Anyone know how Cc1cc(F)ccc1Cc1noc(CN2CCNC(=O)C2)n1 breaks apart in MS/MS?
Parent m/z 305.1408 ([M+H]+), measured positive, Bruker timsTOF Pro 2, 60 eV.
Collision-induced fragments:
85.077 [1000] C4H9N2+
113.071 [41] C5H9N2O+
123.063 [58]
